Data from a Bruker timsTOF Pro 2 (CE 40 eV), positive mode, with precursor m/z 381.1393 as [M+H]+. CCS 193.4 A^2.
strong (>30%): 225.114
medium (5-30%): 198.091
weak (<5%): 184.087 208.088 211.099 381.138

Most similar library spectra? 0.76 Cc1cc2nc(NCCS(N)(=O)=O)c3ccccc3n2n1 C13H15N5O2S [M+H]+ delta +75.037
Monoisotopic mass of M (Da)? 380.1307
Which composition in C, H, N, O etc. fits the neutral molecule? C20H20N4O2S
What's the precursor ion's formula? C20H21N4O2S+
Fragment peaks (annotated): 225.114 C13H13N4+, 211.099 C12H11N4+
Can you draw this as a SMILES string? Cc1cc2nc(NCCS(=O)(=O)Cc3ccccc3)c3ccccc3n2n1
State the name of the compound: 2-methyl-N-(2-phenylmethanesulfonylethyl)pyrazolo[1,5-a]quinazolin-5-amine
